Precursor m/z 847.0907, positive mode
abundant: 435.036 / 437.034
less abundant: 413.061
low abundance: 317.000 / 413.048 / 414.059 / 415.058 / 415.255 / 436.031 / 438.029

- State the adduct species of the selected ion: [2M+Na]+
- Neutral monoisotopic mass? 412.0496
- Molecular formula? C17H17ClN2O6S
- Instrument: Bruker timsTOF Pro 2
- Collision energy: 20 eV
- Collision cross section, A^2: 277.6
